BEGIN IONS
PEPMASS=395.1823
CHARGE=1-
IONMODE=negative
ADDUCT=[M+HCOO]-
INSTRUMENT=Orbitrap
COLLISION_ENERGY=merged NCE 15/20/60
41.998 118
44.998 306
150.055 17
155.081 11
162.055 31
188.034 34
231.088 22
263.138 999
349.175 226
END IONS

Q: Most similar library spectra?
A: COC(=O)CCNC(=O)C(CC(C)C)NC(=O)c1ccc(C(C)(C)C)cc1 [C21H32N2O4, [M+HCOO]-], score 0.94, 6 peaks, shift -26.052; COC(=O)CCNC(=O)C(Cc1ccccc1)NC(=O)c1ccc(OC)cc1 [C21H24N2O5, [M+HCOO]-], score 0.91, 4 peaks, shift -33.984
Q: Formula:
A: C18H26N2O5
Q: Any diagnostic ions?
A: 41.998 = cyanate
Q: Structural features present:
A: ester; amide; methoxy; benzene ring
Q: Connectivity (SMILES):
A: COC(=O)CCNC(=O)C(CC(C)C)NC(=O)c1ccc(OC)cc1
